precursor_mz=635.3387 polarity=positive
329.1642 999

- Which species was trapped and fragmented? [2M+Na]+
- Based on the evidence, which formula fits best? C17H23FN2O2
- Instrument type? Bruker timsTOF Pro 2
- Energy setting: stepped 20/40/60 eV
- CCS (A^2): 246.1
